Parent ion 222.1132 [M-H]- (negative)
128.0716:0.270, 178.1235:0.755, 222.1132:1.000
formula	C12H17NO3
fragments	178.1235 C11H16NO-, 128.0716 C6H10NO2-
neutral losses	CO2 (carbon dioxide) to 178.1235
smiles	O=C(O)C1CCCN(C(=O)C2CC=CC2)C1
name	1-(cyclopent-3-ene-1-carbonyl)piperidine-3-carboxylic acid
instrument	Orbitrap ID-X
collision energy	NCE 20
